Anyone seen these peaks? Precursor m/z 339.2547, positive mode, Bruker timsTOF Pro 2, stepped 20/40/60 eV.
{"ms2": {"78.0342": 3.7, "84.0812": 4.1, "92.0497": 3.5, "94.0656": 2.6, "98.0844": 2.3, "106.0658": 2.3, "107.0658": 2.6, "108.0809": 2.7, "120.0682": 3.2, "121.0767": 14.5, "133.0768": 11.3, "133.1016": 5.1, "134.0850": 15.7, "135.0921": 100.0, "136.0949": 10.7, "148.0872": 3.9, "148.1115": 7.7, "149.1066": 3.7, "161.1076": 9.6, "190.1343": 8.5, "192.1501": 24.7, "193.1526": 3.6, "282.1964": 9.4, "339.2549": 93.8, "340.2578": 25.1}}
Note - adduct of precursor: [M+H]+
Q: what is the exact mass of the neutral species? 338.2470
Formula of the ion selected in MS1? C21H31N4+
Product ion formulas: 192.1501 C11H18N3+, 135.0921 C8H11N2+, 134.0850 C8H10N2+
Peak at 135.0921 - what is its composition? C8H11N2+
Neutral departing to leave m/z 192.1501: C10H13N
Which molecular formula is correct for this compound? C21H30N4
Sum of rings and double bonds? 9
Groups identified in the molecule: secondary amine, tertiary amine, benzene ring, pyridine, piperazine
Suggested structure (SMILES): Cc1ccc(C(C)NCc2ccc(N3CCN(C)CC3)nc2)c(C)c1
